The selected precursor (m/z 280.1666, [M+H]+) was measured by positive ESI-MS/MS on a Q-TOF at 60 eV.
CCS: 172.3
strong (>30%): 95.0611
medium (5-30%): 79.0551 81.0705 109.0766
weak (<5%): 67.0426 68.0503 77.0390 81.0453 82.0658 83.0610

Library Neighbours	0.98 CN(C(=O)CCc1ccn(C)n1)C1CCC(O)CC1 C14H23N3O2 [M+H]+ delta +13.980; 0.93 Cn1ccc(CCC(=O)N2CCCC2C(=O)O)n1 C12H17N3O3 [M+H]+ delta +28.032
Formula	C14H21N3O3
Groups	carboxylic acid, amide, pyrazole
Smiles	Cn1ccc(CCC(=O)NC2CCC(C(=O)O)CC2)n1
